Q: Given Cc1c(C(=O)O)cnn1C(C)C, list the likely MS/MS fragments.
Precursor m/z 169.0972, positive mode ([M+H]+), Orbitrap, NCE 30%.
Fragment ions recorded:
  41.0385 / 4.3 [C3H5+]
  42.0337 / 2.2
  43.0541 / 6.8 [C3H7+]
  56.0492 / 3.2
  83.0600 / 36.4 [C4H7N2+]
  109.0393 / 5.8 [C5H5N2O+]
  127.0499 / 100.0 [C5H7N2O2+]
  169.0969 / 2.9 [C8H13N2O2+]
